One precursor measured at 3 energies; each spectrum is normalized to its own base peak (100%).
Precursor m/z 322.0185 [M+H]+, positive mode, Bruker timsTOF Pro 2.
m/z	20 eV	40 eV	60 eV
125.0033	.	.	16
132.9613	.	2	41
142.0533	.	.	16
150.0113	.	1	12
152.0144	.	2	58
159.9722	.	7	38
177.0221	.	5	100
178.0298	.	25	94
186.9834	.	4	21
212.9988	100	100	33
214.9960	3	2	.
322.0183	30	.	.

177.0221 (C9H6ClN2+) becomes the base peak at high energy, while 212.9988 (C9H7Cl2N2+) holds that role at low energy.
Assign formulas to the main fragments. 212.9988 C9H7Cl2N2+; 186.9834 C7H5Cl2N2+; 177.0221 C9H6ClN2+; 142.0533 C9H6N2+
Elemental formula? C11H13Cl2N3O2S
Common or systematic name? N-[1-(5,6-dichloro-1H-1,3-benzodiazol-2-yl)ethyl]ethane-1-sulfonamide
Proposed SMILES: CCS(=O)(=O)NC(C)c1nc2cc(Cl)c(Cl)cc2[nH]1
